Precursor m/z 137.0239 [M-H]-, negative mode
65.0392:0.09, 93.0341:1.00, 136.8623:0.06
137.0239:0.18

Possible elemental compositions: C5H8F2S (-2.2 ppm), C7H6O3 (-3.7 ppm)
Write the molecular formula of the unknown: C7H6O3
To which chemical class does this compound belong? Benzene and substituted derivatives / Benzoic acids and derivatives
SMILES: O=C(O)c1ccc(O)cc1
What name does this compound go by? 4-HYDROXYBENZOIC ACID
In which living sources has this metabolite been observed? Lithospermum erythrorhizon, Olea europaea, Oryza sativa, Vitis vinifera, among others
Which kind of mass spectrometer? Orbitrap ID-X
Which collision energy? merged NCE 20/30/60
